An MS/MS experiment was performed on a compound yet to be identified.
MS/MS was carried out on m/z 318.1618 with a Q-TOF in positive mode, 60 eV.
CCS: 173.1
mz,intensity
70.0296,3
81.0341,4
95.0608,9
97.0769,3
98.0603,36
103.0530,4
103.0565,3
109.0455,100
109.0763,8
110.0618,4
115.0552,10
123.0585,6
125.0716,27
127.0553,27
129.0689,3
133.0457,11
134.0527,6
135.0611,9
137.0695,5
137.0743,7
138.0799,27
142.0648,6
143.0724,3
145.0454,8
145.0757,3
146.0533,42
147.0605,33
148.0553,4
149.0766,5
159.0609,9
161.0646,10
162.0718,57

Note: [M+H]+ assumed; M = 318.1618 - 1.0073 = 317.1545 Da.
Mass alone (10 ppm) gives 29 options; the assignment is C17H20FN3O2, error +1.8 ppm, RDBE 9.
Candidate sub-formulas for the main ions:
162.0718 C10H9FN+, loss of C7H12N2O2
161.0646 C10H8FN+, loss of C7H13N2O2
147.0605 C10H8F+, loss of C7H13N3O2
146.0533 C10H7F+, loss of C7H14N3O2
133.0457 C9H6F+, loss of C8H15N3O2
109.0455 C7H6F+, loss of C10H15N3O2; fluorobenzyl
98.0603 C5H8NO+, loss of C12H13FN2O
The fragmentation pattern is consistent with CCc1cc(O)nc(CN2CC(O)CC2c2cccc(F)c2)n1, formula C17H20FN3O2.
Any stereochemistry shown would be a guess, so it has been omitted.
